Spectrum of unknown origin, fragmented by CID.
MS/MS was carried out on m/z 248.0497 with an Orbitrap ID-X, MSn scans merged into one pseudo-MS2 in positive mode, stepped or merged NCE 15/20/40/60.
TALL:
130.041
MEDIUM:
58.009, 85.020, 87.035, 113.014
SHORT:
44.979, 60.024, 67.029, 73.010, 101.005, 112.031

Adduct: [M+H]+
Formula: C8H10FN3O3S
Smiles: n1c(N)c(F)cn(C2CSC(CO)O2)c1=O
Name: Emtricitabine
